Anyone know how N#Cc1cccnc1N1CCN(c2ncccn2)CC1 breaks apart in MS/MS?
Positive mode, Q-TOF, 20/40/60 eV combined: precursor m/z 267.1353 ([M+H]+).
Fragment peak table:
strong (>30%): 146.072 [C8H8N3+] 267.136 [C14H15N6+] 122.072 [C6H8N3+]
medium (5-30%): 78.034 [C5H4N+] 119.061 [C7H7N2+] 103.029 [C6H3N2+] 105.045 [C6H5N2+] 80.050 [C5H6N+] 120.057 [C6H6N3+] 95.061 79.029 [C4H3N2+] 96.057 [C4H6N3+]
